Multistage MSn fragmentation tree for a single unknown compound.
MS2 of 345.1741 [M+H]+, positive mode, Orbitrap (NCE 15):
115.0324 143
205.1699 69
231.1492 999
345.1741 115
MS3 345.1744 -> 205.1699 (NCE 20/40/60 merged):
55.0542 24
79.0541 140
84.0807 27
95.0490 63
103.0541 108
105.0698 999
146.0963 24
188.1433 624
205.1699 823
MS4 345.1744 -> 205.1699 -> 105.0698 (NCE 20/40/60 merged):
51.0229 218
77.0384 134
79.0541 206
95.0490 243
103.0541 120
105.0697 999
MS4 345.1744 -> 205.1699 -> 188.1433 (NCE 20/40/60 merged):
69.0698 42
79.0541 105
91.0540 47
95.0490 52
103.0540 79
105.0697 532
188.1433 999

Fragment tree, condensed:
C18H25N4OS+ -(C5H4N2OS)-> C13H21N2+ -(C5H12N2)-> C8H9+
C18H25N4OS+ -(C5H4N2OS)-> C13H21N2+ -(H3N)-> C13H18N+
Question: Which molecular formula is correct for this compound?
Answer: C18H24N4OS
Question: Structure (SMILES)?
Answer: Cc1cnc(NC(=O)NC2CCN(CCc3ccccc3)CC2)s1
